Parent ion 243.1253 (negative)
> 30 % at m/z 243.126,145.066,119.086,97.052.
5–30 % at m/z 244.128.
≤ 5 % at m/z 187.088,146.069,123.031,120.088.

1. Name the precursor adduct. [M-H]-
2. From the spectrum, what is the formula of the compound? C13H16N4O
3. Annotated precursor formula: C13H15N4O-
4. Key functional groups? amide; benzene ring
5. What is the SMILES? Cc1cc(C)cc(CC(=O)Nc2nncn2C)c1
6. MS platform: Bruker timsTOF Pro 2
7. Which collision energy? stepped 20/40/60 eV
8. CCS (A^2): 164.3
